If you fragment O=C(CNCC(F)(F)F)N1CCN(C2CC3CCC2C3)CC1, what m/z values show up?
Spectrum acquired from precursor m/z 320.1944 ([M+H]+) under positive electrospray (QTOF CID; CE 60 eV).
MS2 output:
Tall, over 30%:
112.037 [C3H5F3N+], 95.086 [C7H11+], 92.031 [C3H4F2N+], 67.054 [C5H7+]
Medium, 5 to 30%:
93.070 [C7H9+], 91.054 [C7H7+], 87.092 [C4H11N2+], 77.038 [C6H5+]
Short, up to 5%:
181.169 [C11H21N2+], 98.059 [C5H8NO+], 80.062, 79.054 [C6H7+], 65.038 [C5H5+]
CCS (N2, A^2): 170.5
